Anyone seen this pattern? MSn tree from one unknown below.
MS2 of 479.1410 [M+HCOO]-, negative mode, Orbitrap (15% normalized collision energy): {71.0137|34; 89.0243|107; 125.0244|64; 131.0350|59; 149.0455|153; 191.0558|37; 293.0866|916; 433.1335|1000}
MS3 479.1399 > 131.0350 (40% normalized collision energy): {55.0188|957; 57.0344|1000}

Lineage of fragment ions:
C19H27O14- -(C14H20O10)-> C5H7O4-
formula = C18H26O12
smiles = COc1cc(OC2OC(COC3OCC(O)C(O)C3O)C(O)C(O)C2O)ccc1O
name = 2-(4-Hydroxy-3-methoxyphenoxy)-6-[(3,4,5-trihydroxyoxan-2-yl)oxymethyl]oxane-3,4,5-triol
